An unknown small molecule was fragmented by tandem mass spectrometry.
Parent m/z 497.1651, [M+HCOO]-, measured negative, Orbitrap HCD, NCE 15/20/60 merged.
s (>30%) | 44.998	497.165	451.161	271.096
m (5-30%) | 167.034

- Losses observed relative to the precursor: CH2O2 (formic acid from the adduct) to 451.161
- Which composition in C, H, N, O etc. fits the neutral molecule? C22H28O10
- functional_groups: alcohol, methoxy, glycoside, benzene ring
- What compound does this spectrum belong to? 5-O-Methylvisammioside
- Putative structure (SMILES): COc1c2c(cc3oc(C)cc(=O)c13)OC(C(C)(C)OC1OC(CO)C(O)C(O)C1O)C2
